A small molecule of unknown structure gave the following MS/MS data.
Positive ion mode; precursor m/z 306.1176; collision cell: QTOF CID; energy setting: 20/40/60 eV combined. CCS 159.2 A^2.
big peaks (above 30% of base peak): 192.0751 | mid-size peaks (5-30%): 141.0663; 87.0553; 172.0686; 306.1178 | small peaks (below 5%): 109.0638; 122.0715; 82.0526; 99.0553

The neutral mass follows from [M+H]+ as 306.1176 - 1.0073 = 305.1103 Da.
Elemental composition C11H14F3N5O2 (+1.2 ppm, RDBE 6), picked from 36 formulas within 10 ppm.
Top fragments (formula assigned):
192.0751 C7H9F3N3+, loss of C4H6N2O2
172.0686 C7H8F2N3+, loss of C4H7FN2O2
141.0663 C6H9N2O2+, loss of C5H6F3N3
122.0715 C6H8N3+, loss of C5H7F3N2O2
87.0553 C3H7N2O+, loss of C8H8F3N3O
82.0526 C4H6N2+, loss of C7H9F3N3O2
Explained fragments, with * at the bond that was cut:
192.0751 *C(C)Nc1ccn(CC(F)(F)F)n1
141.0663 *C(C)C(=O)N1CCNC1=O
122.0715 *Cn1ccc(NC(*)C)n1
87.0553 *N1CCNC1=O
Solution: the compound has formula C11H14F3N5O2 and SMILES CC(Nc1ccn(CC(F)(F)F)n1)C(=O)N1CCNC1=O.
